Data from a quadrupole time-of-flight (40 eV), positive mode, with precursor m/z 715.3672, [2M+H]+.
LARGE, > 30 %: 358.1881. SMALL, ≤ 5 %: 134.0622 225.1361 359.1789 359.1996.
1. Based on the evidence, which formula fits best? C18H23N5O3
2. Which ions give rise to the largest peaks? 358.1881 C18H24N5O3+
3. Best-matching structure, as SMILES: Cc1noc(C2CN(C3CN(C(=O)Cc4ccncc4C)C3)CCO2)n1
4. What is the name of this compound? 1-{3-[2-(3-methyl-1,2,4-oxadiazol-5-yl)morpholin-4-yl]azetidin-1-yl}-2-(3-methylpyridin-4-yl)ethan-1-one
